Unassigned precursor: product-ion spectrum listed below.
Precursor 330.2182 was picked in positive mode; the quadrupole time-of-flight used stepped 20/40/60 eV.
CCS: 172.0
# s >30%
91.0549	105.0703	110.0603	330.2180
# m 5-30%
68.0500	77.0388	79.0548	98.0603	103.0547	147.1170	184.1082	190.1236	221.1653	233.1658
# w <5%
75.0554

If [M+H]+ is correct, the neutral compound is 330.2182 - 1.0073 = 329.2109 Da.
Entry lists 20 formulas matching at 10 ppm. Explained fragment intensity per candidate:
C16H28FN3O3 -1.7 ppm, 94%
C19H27N3O2 +1.8 ppm, 100%
C17H32NO3P -3.2 ppm, 88%
C12H24FN9O +6.5 ppm, 100%
C16H31N3O2S -8.4 ppm, 94%
Candidate C19H27N3O2 preferred (+1.8 ppm, RDBE 8); candidates such as C12H24FN9O achieve the same coverage only with more heteroatom kinds.
My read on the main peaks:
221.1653 C13H21N2O+, loss of C6H7NO
147.1170 C11H15+, loss of C8H13N3O2
110.0603 C6H8NO+, loss of C13H20N2O
105.0703 C8H9+, loss of C11H19N3O2
98.0603 C5H8NO+, loss of C14H20N2O
For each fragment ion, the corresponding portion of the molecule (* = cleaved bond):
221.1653 *N(C)C(=O)NC(C)C(C)(C)c1ccccc1
147.1170 *C(C)C(C)(C)c1ccccc1
110.0603 *Cc1c(C)noc1C
98.0603 *c1c(C)noc1C
Conclusion: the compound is Cc1noc(C)c1CN(C)C(=O)NC(C)C(C)(C)c1ccccc1, formula C19H27N3O2.
Similar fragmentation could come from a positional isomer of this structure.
